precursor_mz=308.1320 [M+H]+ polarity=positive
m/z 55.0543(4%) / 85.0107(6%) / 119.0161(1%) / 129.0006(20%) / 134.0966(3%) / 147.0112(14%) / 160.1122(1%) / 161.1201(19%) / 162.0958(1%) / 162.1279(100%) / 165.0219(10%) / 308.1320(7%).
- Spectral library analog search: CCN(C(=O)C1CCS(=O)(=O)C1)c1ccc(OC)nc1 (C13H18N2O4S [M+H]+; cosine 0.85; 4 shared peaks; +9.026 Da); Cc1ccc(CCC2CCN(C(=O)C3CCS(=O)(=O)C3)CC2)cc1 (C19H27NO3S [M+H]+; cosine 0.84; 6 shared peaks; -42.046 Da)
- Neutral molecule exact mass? 307.1242
- Formula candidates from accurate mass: C9H21N7OS2 (-0.6 ppm), C16H21NO3S (+1.7 ppm), C14H23F2NS2 (+2.4 ppm), C12H20F2N3O2P (-4.5 ppm); 12 CHNOPSFCl formulas within 5 ppm
- Best-fit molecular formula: C16H21NO3S
- Peak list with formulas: 162.1279 C11H16N+, 161.1201 C11H15N+, 129.0006 C5H5O2S+
- Unsaturation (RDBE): 7
- SMILES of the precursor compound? Cc1cc(C)c2c(c1)N(C(=O)C1CCS(=O)(=O)C1)CCC2
- Instrument: Orbitrap ID-X
- Which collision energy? NCE 30
